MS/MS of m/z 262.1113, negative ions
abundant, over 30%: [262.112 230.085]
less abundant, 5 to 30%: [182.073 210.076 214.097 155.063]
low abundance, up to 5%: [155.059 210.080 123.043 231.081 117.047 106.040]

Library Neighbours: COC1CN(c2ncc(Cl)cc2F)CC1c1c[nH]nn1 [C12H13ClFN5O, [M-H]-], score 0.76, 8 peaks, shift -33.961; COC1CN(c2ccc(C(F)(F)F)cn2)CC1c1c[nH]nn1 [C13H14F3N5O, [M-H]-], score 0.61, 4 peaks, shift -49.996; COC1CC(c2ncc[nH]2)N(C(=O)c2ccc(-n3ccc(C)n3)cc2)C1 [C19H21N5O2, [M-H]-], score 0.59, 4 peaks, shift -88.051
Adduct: [M-H]-
Formula: C12H14FN5O
Fragments: 230.085 C11H9FN5-; 210.076 C11H8N5-; 155.063 C7H8FN2O-; 123.043 C5H5N3O-
Groups: methoxy; pyridine; pyrrolidine; aryl fluoride
Smiles: COC1CN(c2ncccc2F)CC1c1c[nH]nn1
Instrument: Bruker timsTOF Pro 2
Collision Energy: 20 eV
Ccs: 163.0
